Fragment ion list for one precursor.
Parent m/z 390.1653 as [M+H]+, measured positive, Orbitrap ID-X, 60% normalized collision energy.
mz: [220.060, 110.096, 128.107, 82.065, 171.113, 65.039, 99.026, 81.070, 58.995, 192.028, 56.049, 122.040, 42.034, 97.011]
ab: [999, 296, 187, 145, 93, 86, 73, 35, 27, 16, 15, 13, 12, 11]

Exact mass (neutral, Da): 389.1573
Formula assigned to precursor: C20H25FN3O2S+
Can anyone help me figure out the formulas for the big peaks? 220.060 C12H11FNS+, 171.113 C8H15N2O2+, 128.107 C7H14NO+, 110.096 C7H12N+, 82.065 C5H8N+, 81.070 C6H9+, 65.039 C5H5+
What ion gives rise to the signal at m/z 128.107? C7H14NO+
Which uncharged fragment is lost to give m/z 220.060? C8H14N2O2
Molecular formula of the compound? C20H24FN3O2S
Rings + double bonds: 10
Substructures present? tertiary amine; carbamate; benzene ring; piperidine; thiazole; aryl fluoride
Annotation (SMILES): CC(C)(NC(=O)OC1CN2CCC1CC2)c1csc(-c2ccc(F)cc2)n1
Annotated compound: Ibiglustat
